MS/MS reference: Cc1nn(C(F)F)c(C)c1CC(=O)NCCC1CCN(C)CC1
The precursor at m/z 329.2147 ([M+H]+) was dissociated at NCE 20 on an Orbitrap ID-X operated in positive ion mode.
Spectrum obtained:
**> 30 %** 110.0961; 329.2150
**5–30 %** 289.2027; 309.2091
**≤ 5 %** 58.0648; 96.0805; 122.0961
